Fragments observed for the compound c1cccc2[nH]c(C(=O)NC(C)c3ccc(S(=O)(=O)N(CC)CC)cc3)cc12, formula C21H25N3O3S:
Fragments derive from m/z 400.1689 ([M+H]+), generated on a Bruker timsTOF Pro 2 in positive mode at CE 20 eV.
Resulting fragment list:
{"peaks": [[118.066,6,"C8H8N+"],[120.082,2,"C8H10N+"],[144.046,4,"C9H6NO+"],[161.072,20,"C9H9N2O+"],[176.145,24],[220.113,7],[238.087,2],[240.106,100,"C12H18NO2S+"],[246.092,6,"C17H12NO+"],[263.119,18,"C17H15N2O+"],[279.114,3],[400.170,44,"C21H26N3O3S+"]]}
